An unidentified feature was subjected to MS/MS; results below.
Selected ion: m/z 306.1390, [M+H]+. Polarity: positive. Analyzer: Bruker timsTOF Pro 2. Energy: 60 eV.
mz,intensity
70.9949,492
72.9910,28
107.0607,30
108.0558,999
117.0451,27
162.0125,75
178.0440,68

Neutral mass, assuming [M+H]+: 306.1390 - 1.0073 = 305.1317 Da.
Mass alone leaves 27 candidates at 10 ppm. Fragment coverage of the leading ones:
C11H20FN5O2S -1.5 ppm, 92%
C14H19N5OS +2.3 ppm, 98%
C11H17F2N5O3 +5.8 ppm, 98%
C13H23NO5S +6.7 ppm, 88%
C11H23N5OS2 -8.8 ppm, 88%
In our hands C14H19N5OS and C11H17F2N5O3 covered the product ions equally; we went with C14H19N5OS (+2.3 ppm, RDBE 8).
Proposed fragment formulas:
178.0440 C8H8N3S+, loss of C6H12N2O
162.0125 C7H4N3S+, loss of C7H16N2O
107.0607 C6H7N2+, loss of C8H13N3OS
Bond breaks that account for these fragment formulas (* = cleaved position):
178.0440 *Cc1csc(-c2cnn(C)c2)n1
162.0125 *c1csc(-c2cnn(C)c2)n1
The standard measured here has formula C14H19N5OS and structure c1c(-c2nc(CN3CCN(C(C)=O)CC3)cs2)cnn1C.
